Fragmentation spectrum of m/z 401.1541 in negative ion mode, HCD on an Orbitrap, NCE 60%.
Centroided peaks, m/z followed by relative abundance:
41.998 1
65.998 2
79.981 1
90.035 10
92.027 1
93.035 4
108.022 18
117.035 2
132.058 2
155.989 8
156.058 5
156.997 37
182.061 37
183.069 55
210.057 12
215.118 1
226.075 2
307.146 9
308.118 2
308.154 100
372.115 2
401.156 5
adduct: [M-H]-
formula: C21H26N2O4S
smiles: CCOc1ccc(S(=O)(=O)Nc2ccccc2C(=O)NC2CCCCC2)cc1
